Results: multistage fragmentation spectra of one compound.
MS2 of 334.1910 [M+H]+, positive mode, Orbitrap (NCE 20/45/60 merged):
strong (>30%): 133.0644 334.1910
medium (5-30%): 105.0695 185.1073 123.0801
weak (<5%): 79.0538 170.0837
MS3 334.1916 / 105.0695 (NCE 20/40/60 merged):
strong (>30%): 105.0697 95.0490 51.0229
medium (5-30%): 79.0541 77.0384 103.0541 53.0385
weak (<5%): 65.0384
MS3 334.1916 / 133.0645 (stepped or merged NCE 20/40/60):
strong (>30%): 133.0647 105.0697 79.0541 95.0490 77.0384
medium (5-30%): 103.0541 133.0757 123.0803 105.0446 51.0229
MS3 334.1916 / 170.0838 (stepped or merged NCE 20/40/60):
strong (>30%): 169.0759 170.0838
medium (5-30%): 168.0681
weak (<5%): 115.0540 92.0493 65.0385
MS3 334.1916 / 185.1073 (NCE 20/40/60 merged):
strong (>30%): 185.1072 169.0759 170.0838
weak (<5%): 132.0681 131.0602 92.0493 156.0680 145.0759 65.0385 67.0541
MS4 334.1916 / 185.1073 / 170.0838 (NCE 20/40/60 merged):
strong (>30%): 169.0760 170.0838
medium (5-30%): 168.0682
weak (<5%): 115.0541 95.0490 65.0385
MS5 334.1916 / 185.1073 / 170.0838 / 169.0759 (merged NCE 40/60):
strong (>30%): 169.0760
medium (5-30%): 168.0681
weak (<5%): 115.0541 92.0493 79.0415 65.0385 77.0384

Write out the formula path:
C21H24N3O+, minus C13H15N3O gives C8H9+
C21H24N3O+, minus C12H15N3 gives C9H9O+
C21H24N3O+, minus C10H14NO gives C11H10N2+
C21H24N3O+, minus C9H11NO gives C12H13N2+, minus CH3 gives C11H10N2+, minus H gives C11H9N2+
FORMULA: C21H23N3O
SMILES: O=C(c1ccc(C)c(C)c1)N1CCCC(c2nc3ccccc3[nH]2)C1
